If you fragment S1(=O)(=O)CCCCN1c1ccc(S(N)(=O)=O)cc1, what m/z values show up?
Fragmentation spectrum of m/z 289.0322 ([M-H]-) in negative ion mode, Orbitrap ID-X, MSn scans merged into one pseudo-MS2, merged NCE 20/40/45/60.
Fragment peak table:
78.9731 13 (HNO2S-), 79.9809 18 (H2NO2S-), 119.0613 10, 132.0690 25, 161.1082 11, 183.0230 9 (C7H7N2O2S-), 225.0696 94 (C10H13N2O2S-), 289.0310 100 (C10H13N2O4S2-).
